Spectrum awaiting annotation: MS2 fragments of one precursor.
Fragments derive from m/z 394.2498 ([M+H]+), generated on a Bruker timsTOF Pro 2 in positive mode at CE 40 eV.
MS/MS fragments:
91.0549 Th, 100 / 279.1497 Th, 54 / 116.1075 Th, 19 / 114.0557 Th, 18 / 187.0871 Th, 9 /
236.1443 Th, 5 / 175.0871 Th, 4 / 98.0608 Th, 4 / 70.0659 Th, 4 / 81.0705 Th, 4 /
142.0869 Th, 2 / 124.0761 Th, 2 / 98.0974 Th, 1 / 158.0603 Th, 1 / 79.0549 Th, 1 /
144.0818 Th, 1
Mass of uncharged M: 393.2416. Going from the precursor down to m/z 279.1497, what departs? C6H13NO. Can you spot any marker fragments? 91.0549 = benzyl/tropylium, 70.0659 = pyrrolinium (proline/pyrrolidine immonium). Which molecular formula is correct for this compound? C24H31N3O2. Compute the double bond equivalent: 11. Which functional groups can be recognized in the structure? alcohol; tertiary amine; urea; benzene ring; pyrrolidine. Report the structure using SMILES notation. O=C(NC1CN(Cc2ccccc2)CC1c1ccccc1)N1CCCC1CCO.
